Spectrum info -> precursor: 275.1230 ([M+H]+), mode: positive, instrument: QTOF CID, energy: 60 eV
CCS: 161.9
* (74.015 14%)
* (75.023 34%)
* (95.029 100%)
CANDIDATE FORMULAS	C20H15F (-0.2 ppm), C12H19FN2O2S (+2.2 ppm), C11H18N2O6 (-2.8 ppm), C9H17F3N2O4 (+6.1 ppm), C14H20ClFO2 (+7.8 ppm); 23 CHNOPSFCl formulas within 10 ppm
FORMULA	C12H19FN2O2S
RDBE	4
SMILES	CCC(N)(CC)CNS(=O)(=O)c1ccc(F)cc1
